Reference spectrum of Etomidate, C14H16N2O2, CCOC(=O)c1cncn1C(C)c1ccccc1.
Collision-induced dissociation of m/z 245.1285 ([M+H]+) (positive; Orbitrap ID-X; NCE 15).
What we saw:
> 30 % | 141.066
5–30 % | 105.070 / 113.034
≤ 5 % | 95.024
